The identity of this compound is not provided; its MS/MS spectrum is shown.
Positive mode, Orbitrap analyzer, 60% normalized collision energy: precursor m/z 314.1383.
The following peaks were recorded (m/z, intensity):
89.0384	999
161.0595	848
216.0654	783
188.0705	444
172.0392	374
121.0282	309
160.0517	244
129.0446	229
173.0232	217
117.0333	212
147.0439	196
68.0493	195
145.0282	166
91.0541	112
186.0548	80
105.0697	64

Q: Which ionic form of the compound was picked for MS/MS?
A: [M+H]+
Q: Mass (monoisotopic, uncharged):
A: 313.1314
Q: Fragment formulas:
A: 216.0654 C12H10NO3+, 188.0705 C11H10NO2+, 173.0232 C10H5O3+, 172.0392 C10H6NO2+, 121.0282 C7H5O2+
Q: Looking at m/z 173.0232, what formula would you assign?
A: C10H5O3+
Q: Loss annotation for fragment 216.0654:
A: C6H10O
Q: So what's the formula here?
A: C18H19NO4
Q: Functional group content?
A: amide; benzene ring
Q: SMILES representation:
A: C1CCCC2(C1)OCCN2C(=O)c1cc(=O)c2ccccc2o1
Q: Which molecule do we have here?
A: 2-(1-oxa-4-azaspiro[4.5]dec-4-ylcarbonyl)-4H-chromen-4-one
